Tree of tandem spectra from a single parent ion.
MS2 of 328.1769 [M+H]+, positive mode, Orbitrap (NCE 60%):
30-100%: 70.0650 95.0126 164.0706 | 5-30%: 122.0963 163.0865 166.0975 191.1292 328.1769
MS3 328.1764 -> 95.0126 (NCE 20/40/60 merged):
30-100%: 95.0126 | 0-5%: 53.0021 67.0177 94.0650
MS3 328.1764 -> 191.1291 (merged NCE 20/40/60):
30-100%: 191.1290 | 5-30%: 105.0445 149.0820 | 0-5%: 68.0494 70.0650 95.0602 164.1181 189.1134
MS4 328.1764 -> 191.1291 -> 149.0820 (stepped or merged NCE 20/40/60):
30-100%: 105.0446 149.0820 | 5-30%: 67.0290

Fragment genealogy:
C17H22N5O2+ -(C12H19N5)-> C5H3O2+
C17H22N5O2+ -(C7H7NO2)-> C10H15N4+ -(C3H6)-> C7H9N4+
FORMULA: C17H21N5O2
SMILES: O=C(c1ccco1)N1CCN(c2cnnc(N3CCCC3)c2)CC1
